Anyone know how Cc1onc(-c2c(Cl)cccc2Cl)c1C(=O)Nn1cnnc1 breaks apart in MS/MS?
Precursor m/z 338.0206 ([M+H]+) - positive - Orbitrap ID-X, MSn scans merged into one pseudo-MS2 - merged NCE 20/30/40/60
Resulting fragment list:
medium (5 to 30%): 43.018	74.015 [C6H2+]	100.018	164.001	172.967	198.982	211.966 [C9H4Cl2NO+]	268.988 [C11H7Cl2N2O2+]
tall (over 30%): 70.040 [C2H4N3+]	108.984 [C6H2Cl+]	171.971	338.021 [C13H10Cl2N5O2+]
